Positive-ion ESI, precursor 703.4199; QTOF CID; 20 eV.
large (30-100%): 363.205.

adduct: [2M+Na]+
formula: C21H28N2O2
rdbe: 9
